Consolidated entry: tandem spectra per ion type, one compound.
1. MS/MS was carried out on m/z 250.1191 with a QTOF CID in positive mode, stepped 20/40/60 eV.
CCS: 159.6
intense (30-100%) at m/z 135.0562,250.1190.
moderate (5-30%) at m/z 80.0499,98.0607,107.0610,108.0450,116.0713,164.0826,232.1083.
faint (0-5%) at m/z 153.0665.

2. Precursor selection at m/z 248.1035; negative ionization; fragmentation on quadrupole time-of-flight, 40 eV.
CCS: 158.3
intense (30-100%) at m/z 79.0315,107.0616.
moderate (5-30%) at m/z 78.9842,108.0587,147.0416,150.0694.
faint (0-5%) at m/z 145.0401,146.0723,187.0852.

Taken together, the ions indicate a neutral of 249.1118 from 250.1191 as [M+H]+, 249.1108 from 248.1035 as [M-H]-.
formula: C12H15N3O3
fragments: from the [M+H]+ precursor, 135.0562 C7H7N2O+; 116.0713 C5H10NO2+; 108.0450 C6H6NO+; 107.0610 C6H7N2+; 80.0499 C5H6N+
smiles: CCc1ncncc1C(=O)NCC1(C(=O)O)CC1
name: 1-{[(4-ethylpyrimidin-5-yl)formamido]methyl}cyclopropane-1-carboxylic acid
